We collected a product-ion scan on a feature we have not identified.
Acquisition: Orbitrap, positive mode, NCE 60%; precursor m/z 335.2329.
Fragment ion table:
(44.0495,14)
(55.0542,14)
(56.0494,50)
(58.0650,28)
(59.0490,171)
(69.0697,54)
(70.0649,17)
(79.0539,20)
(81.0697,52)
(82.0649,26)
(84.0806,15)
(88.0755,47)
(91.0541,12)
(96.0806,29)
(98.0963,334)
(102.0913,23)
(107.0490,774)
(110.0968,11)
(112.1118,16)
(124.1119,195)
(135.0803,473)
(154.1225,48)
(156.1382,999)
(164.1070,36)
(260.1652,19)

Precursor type [M+H]+; M(neutral) = 335.2329 - 1.0073 = 334.2256 Da.
7 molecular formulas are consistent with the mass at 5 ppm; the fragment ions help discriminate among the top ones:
C19H30N2O3 -0.1 ppm, 99%
C12H30N8OS -2.1 ppm, 62%
C14H31ClN6O +2.5 ppm, 62%
C13H31N6O2P +3.0 ppm, 62%
The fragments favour C19H30N2O3 (-0.1 ppm; RDBE 6).
Fragment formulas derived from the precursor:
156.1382 C9H18NO+, loss of C10H13NO2
135.0803 C9H11O+, loss of C10H20N2O2
124.1119 C8H14N+, loss of C11H17NO3
107.0490 C7H7O+, loss of C12H24N2O2; hydroxybenzyl
98.0963 C6H12N+, loss of C13H19NO3
69.0697 C5H9+, loss of C14H22N2O3
59.0490 C3H7O+, loss of C16H24N2O2
Fragment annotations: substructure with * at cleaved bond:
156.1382 *CC1CCN(CCOC)CC1
135.0803 *Cc1ccc(OCC)cc1
124.1119 *CCN1CCC(C*)CC1
59.0490 *CCOC
The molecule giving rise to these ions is CCOc1ccc(CC(=O)NCC2CCN(CCOC)CC2)cc1 (C19H30N2O3).
